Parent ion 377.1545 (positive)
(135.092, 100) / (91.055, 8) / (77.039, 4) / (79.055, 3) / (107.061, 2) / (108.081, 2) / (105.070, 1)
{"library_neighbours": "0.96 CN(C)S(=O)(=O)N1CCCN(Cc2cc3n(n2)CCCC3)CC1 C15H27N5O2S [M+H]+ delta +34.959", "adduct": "[M+H]+", "candidate_formulas": "C19H22ClFN4O (+1.6 ppm), C12H24N8O2S2 (+2.3 ppm), C13H23F3N2O7 (+4.0 ppm), C15H28Cl2F2N2O2 (-6.3 ppm), C17H16N10O (-9.7 ppm); 112 CHNOPSFCl formulas within 10 ppm", "formula": "C19H22ClFN4O", "precursor_ion": "C19H23ClFN4O+", "fragments": "135.092 C8H11N2+; 77.039 C6H5+", "diagnostic_ions": "77.039 = phenyl", "groups": "amide, tertiary amine, benzene ring, piperazine, pyrazole, aryl fluoride, aryl chloride", "smiles": "O=C(c1ccc(Cl)cc1F)N1CCN(Cc2cc3n(n2)CCCC3)CC1", "name": "1-(4-chloro-2-fluorobenzoyl)-4-({4H,5H,6H,7H-pyrazolo[1,5-a]pyridin-2-yl}methyl)piperazine", "instrument": "Bruker timsTOF Pro 2", "collision_energy": "60 eV", "ccs": "195.9"}
